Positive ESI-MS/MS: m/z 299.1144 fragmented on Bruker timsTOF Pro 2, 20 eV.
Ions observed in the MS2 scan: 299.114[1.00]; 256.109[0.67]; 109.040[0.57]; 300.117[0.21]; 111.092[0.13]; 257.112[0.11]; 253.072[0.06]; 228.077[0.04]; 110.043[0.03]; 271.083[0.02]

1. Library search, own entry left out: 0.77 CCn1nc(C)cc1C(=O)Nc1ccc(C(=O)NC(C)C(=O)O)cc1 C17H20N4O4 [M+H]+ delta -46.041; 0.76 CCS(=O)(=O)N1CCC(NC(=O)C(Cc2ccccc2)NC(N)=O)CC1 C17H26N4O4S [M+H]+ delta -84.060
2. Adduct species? [M+H-NH3]+
3. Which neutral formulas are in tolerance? C15H17N5O3 (+1.7 ppm), C15H17F4N3 (-6.9 ppm), C10H15F2N9O (-9.8 ppm), C13H27Cl2NO3 (-9.9 ppm); 36 CHNOPSFCl formulas within 10 ppm
4. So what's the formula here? C15H17N5O3
5. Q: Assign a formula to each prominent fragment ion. 256.109 C14H14N3O2+; 111.092 C6H11N2+; 109.040 C5H5N2O+
6. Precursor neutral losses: CHNO (isocyanic acid) to 256.109
7. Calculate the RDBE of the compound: 10
8. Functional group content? amide; imide; urea; benzene ring; pyrazole
9. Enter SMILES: CCn1nc(C)cc1C(=O)Nc1cccc(C(=O)NC(N)=O)c1
